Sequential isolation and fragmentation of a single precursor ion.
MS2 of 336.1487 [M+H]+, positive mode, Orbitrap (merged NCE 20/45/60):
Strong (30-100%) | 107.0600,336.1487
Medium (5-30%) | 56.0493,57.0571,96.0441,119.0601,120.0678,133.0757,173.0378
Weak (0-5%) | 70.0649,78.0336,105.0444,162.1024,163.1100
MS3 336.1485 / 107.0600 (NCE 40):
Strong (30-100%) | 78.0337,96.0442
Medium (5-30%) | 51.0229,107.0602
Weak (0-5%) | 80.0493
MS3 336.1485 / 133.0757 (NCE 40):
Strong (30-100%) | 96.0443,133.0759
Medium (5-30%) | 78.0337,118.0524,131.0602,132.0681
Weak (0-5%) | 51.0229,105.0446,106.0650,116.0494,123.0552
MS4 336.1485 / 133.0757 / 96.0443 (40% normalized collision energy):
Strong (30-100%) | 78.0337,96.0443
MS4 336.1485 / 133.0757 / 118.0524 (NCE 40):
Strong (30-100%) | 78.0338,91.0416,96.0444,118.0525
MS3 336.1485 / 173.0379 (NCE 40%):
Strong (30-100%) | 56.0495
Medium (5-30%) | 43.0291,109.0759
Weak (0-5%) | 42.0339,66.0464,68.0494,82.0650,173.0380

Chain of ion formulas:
C15H22N5O2S+, minus C9H15N3O2S gives C6H7N2+
C15H22N5O2S+, minus C7H13N3O2S gives C8H9N2+, minus CH3 gives C7H6N2+
C15H22N5O2S+, minus C9H13N3 gives C6H9N2O2S+
- What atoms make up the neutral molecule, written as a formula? C15H21N5O2S
- Putative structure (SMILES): Cc1nn(C)c(C)c1S(=O)(=O)N(C)C1CN(c2ccccn2)C1
